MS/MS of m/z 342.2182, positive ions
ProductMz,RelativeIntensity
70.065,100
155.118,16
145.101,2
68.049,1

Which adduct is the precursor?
[M+H]+
Computed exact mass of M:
341.2103
Elemental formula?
C20H27N3O2
Assign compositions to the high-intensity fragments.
155.118 C8H15N2O+, 70.065 C4H8N+
Are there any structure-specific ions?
70.065 = pyrrolinium (proline/pyrrolidine immonium)
Groups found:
amide, urea, benzene ring, pyrrolidine
Can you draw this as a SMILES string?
O=C(NC1CC1)C1CCCN1C(=O)NCCC1Cc2ccccc2C1
Name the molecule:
N2-cyclopropyl-N1-[2-(2,3-dihydro-1H-inden-2-yl)ethyl]pyrrolidine-1,2-dicarboxamide
MS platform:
Bruker timsTOF Pro 2
Collision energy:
40 eV
Collision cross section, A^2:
186.0
